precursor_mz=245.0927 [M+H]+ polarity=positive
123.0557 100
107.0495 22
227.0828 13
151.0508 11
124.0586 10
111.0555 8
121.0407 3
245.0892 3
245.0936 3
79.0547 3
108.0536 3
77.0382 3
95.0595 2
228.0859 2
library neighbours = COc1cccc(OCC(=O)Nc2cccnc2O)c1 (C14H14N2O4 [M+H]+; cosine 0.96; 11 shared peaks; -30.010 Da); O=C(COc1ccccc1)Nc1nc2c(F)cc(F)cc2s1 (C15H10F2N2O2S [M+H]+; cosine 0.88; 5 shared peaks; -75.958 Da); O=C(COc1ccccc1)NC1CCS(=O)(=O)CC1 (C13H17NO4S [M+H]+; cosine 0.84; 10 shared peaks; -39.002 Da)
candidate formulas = C5H14ClFN6O2 (+1.4 ppm), C13H12N2O3 (+2.6 ppm), C11H17O4P (-4.2 ppm), C7H14F2N2O5 (-6.8 ppm), C13H15ClF2 (+9.8 ppm); 22 CHNOPSFCl formulas within 10 ppm
formula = C13H12N2O3
fragments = 227.0828 C13H11N2O2+, 151.0508 C7H7N2O2+, 123.0557 C6H7N2O+, 121.0407 C6H5N2O+, 111.0555 C5H7N2O+, 107.0495 C7H7O+, 79.0547 C6H7+
smiles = O=C(COc1ccccc1)Nc1cccnc1O
instrument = Bruker timsTOF Pro 2
collision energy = 20 eV
ccs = 155.3
